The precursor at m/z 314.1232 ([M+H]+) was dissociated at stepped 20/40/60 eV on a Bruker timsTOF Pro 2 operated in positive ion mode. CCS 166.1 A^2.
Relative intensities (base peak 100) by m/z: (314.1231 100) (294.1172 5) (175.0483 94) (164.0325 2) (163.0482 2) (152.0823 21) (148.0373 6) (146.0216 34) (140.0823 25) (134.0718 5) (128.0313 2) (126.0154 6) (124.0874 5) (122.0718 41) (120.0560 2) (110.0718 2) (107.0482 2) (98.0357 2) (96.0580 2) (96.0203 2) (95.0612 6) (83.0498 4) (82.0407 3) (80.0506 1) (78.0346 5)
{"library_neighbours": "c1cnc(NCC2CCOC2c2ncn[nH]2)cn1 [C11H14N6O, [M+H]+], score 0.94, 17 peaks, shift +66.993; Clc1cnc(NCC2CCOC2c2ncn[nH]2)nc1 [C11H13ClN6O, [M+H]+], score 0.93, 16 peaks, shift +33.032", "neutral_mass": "313.1150", "candidate_formulas": "C13H14F3N5O (+2.8 ppm), C9H21FN5O2PS (+6.9 ppm), C10H23N3O4S2 (+9.3 ppm); 36 CHNOPSFCl formulas within 10 ppm", "formula": "C13H14F3N5O", "precursor_ion": "C13H15F3N5O+", "rdbe": "8", "smiles": "FC(F)(F)c1ccc(NCC2CCOC2c2ncn[nH]2)nc1"}
